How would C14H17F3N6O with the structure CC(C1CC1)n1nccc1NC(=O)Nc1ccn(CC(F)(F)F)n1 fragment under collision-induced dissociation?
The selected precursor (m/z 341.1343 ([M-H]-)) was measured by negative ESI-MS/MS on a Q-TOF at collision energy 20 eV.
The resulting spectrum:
MZ           Abund        assignment
82.042       13
96.026       6
116.032      9            C5H4F2N-
150.104      100
164.045      53           C5H5F3N3-
170.018      35           C6H2F2N3O-
170.110      6
190.024      29           C6H3F3N3O-
341.136      42           C14H16F3N6O-
CCS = 183.2
